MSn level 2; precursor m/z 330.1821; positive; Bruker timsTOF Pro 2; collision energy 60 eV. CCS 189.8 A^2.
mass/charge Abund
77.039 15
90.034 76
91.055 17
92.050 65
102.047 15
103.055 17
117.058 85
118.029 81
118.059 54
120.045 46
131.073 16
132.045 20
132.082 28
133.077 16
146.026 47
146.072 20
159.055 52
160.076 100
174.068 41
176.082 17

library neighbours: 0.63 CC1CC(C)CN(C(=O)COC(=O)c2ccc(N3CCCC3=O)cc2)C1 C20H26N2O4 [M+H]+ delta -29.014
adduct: [M+H]+
neutral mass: 329.1739
formula: C18H23N3O3
name: 2-(cyclopentyloxy)-N-[3-(5-methyl-1,3,4-oxadiazol-2-yl)phenyl]butanamide
smiles: CCC(OC1CCCC1)C(=O)Nc1cccc(-c2nnc(C)o2)c1
